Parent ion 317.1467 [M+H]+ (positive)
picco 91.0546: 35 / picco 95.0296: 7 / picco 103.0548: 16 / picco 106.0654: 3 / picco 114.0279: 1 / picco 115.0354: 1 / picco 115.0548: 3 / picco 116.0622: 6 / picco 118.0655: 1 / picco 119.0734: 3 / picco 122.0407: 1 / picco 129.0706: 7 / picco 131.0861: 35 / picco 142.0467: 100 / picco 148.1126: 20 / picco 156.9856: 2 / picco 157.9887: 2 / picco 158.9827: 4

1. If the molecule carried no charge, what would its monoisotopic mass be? 316.1387
2. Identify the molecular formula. C18H18F2N2O
3. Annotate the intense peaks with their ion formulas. 148.1126 C10H14N+, 142.0467 C7H6F2N+, 103.0548 C8H7+, 95.0296 C6H4F+, 91.0546 C7H7+
4. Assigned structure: O=C(CNc1cc(F)ccc1F)NCC1(c2ccccc2)CC1
5. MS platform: Bruker timsTOF Pro 2
6. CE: 40 eV
7. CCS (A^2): 172.1
